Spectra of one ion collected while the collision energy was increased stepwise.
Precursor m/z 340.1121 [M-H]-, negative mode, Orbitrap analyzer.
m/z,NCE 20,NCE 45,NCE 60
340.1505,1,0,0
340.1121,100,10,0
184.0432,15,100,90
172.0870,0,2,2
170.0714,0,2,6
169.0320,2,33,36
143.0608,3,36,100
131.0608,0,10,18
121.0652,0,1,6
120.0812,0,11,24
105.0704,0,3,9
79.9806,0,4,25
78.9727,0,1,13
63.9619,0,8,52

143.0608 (C9H7N2-) becomes the base peak at high energy, while 340.1121 (C18H18N3O2S-) holds that role at low energy.
Deduce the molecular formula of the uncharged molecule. C18H19N3O2S. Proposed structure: Cc1ccc(C)c(S(=O)(=O)N2CC(c3nc4ccccc4[nH]3)C2)c1.
